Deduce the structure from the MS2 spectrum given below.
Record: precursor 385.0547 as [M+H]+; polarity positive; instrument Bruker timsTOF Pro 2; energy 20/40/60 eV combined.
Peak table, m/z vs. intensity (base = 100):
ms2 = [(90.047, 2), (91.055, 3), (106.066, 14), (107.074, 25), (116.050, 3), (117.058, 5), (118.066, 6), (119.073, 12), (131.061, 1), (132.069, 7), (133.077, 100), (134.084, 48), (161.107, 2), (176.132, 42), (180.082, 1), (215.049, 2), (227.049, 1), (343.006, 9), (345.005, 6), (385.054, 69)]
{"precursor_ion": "C17H19Cl2N2O2S+", "fragments": "176.132 C11H16N2+, 134.084 C8H10N2+, 133.077 C8H9N2+, 107.074 C7H9N+, 106.066 C7H8N+", "formula": "C17H18Cl2N2O2S", "rdbe": "9", "smiles": "CC(C)N1Cc2cccc(NS(=O)(=O)c3ccc(Cl)cc3Cl)c2C1"}
